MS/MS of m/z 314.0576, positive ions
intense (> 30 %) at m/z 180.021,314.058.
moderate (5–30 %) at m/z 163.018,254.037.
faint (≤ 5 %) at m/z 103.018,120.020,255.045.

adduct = [M+H]+
formula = C17H12ClNO3
fragments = 254.037 C15H9ClNO+; 180.021 C9H7ClNO+
smiles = COC(=O)c1ccc(Oc2ccnc3cc(Cl)ccc23)cc1
instrument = Orbitrap ID-X
collision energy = merged NCE 20/60
